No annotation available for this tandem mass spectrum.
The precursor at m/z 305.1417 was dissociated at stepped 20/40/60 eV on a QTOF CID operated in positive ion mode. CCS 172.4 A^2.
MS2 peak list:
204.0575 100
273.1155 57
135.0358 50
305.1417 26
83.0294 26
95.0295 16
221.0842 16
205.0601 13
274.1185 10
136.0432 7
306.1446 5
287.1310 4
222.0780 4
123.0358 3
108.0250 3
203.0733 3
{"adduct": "[M+H-CH3OH]+", "precursor_ion": "C15H18FN4O2+", "formula": "C16H21FN4O3", "rdbe": "8", "groups": "amide, methoxy, benzene ring, aryl fluoride", "name": "N-(1,1-dimethoxybutan-2-yl)-1-(4-fluorophenyl)-5-methyl-1H-1,2,4-triazole-3-carboxamide", "smiles": "CCC(NC(=O)c1nc(C)n(-c2ccc(F)cc2)n1)C(OC)OC"}
